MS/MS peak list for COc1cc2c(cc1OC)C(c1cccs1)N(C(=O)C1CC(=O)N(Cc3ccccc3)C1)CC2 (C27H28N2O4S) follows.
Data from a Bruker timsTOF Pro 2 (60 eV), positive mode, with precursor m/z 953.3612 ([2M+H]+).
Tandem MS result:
[393.1819,100]
[192.1024,57]
[259.0797,23]
[220.0978,16]
[303.1353,12]
[91.0553,10]
[225.0913,10]
CCS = 292.0
